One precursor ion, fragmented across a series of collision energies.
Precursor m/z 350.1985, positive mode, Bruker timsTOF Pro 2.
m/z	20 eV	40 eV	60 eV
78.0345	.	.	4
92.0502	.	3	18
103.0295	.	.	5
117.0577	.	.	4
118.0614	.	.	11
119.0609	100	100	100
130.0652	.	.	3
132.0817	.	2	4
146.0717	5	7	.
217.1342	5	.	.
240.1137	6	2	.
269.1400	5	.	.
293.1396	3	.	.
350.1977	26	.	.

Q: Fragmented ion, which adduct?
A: [M+H]+
Q: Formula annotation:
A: C20H23N5O
Q: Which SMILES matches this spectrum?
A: Cn1cc(CNCC2CC(=O)N(C3CC3)C2c2cccnc2)cc1C#N
